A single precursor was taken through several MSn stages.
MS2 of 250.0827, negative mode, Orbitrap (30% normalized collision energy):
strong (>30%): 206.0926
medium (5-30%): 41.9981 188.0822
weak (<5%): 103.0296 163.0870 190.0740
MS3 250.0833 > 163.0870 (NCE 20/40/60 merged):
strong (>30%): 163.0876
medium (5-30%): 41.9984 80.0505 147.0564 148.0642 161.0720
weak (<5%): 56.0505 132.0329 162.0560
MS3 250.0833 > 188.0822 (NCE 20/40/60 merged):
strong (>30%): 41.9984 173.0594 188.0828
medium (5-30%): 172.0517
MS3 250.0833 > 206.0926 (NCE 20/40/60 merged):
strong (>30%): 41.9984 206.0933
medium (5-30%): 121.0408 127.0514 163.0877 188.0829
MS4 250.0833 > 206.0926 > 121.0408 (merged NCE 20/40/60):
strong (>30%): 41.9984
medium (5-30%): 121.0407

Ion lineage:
C11H12N3O4- -(C2HNO3)-> C9H11N2O-
C11H12N3O4- -(CH2O3)-> C10H10N3O-
C11H12N3O4- -(CO2)-> C10H12N3O2- -(C4H7NO)-> C6H5N2O-
{"adduct": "[M-H]-", "formula": "C11H13N3O4", "smiles": "c1cc(C(=O)O)cnc1C(=O)NC(C)(C)C(N)=O"}
